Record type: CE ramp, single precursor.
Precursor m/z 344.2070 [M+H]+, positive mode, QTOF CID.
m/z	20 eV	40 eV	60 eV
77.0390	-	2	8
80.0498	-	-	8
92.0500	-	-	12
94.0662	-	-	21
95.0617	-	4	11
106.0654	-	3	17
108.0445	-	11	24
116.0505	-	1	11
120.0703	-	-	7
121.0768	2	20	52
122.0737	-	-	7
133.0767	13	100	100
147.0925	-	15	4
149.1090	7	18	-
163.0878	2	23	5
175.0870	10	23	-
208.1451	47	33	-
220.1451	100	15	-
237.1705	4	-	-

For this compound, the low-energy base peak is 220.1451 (C12H18N3O+) and the high-energy base peak is 133.0767 (C8H9N2+).
Formula	C18H25N5O2
Smiles	C(NC(=O)c1[nH]ccc1C)C1CCC(=O)N(CC)C1c1cnn(C)c1
